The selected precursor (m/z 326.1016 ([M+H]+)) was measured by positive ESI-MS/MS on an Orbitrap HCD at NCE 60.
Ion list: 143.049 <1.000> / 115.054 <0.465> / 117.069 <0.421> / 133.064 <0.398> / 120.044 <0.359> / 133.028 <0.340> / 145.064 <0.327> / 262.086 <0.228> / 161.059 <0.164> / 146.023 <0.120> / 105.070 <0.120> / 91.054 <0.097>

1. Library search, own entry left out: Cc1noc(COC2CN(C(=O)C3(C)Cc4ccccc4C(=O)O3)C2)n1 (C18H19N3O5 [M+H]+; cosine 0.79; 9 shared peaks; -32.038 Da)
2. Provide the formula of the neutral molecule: C18H15NO5
3. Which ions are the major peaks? 262.086 C17H12NO2+; 145.064 C10H9O+; 143.049 C10H7O+; 133.064 C9H9O+; 133.028 C8H5O2+; 120.044 C7H6NO+; 117.069 C9H9+; 115.054 C9H7+
4. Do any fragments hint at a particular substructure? 91.054 = benzyl/tropylium
5. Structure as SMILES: CC1(C(=O)Nc2ccccc2C(=O)O)Cc2ccccc2C(=O)O1
